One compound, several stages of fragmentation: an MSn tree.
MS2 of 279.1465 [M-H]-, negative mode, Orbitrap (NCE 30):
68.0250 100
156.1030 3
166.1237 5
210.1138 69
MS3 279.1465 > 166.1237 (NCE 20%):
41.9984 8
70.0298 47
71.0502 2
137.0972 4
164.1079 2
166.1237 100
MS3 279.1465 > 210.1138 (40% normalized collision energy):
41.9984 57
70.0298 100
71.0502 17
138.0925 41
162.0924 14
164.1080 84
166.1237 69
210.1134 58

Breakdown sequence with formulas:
C13H19N4O3- -(C3H3N3O2)-> C10H16NO-
C13H19N4O3- -(C2H3N3)-> C11H16NO3-
What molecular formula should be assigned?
C13H20N4O3
Proposed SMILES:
O=C(O)CCC1CCCN(C(=O)CCn2cncn2)C1
